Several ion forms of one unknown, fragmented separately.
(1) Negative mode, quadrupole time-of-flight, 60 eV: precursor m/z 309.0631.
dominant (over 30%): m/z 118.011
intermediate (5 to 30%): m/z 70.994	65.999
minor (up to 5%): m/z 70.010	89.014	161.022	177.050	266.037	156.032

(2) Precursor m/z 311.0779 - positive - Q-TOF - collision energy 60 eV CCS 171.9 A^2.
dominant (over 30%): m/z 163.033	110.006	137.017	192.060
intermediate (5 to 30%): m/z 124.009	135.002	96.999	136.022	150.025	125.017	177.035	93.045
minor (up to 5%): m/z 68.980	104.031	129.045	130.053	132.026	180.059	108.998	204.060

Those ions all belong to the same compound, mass 310.0704 from 309.0631 as [M-H]-, 310.0706 from 311.0779 as [M+H]+.
- Which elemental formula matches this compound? C13H12F2N4OS
- Interpreted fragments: from the [M+H]+ precursor, 192.060 C9H10N3S+, 163.033 C8H7N2S+, 150.025 C7H6N2S+, 137.017 C6H5N2S+, 104.031 C4H4F2N+
- Suggested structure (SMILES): CCc1nc(NCc2cc(C(F)F)on2)c2ccsc2n1
